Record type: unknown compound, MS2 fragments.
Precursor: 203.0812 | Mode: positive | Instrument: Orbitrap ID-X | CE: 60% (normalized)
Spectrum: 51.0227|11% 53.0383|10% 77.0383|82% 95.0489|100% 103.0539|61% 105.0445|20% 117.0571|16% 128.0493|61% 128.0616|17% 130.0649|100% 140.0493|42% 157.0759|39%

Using [M+H]+, the arithmetic 203.0812 - 1.0073 gives 202.0739 Da for M.
Tolerance 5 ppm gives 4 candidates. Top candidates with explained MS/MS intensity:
C11H10N2O2 -1.5 ppm, 100%
C8H14ClF3 +1.5 ppm, 0%
C6H11ClN6 +2.7 ppm, 18%
C6H10F4N2O +4.9 ppm, 0%
Anyone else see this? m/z 128.0493 fits C9H6N+ from C11H10N2O2 but nothing from C6H11ClN6.
The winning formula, C11H10N2O2, shows a -1.5 ppm deviation and RDBE 8.
Taking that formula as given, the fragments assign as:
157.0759 C10H9N2+, loss of formic acid (or H2O + CO) (CH2O2)
140.0493 C10H6N+, loss of CH5NO2
128.0493 C9H6N+, loss of C2H5NO2
77.0383 C6H5+, loss of C5H6N2O2; phenyl
Cleaved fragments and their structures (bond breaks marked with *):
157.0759 *Cn1ccc(-c2ccccc2)n1
77.0383 *c1ccccc1
Spectrum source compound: O=C(O)Cn1ccc(-c2ccccc2)n1, C11H10N2O2.
